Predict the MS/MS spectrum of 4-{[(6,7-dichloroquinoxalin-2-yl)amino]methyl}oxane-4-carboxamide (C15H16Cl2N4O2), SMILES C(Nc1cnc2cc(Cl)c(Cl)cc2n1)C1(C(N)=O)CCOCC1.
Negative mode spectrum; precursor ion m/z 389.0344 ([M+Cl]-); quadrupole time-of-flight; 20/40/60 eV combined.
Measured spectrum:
strong (>30%): 353.057
medium (5-30%): 128.070 335.050
weak (<5%): 110.062 211.983 224.984 225.993
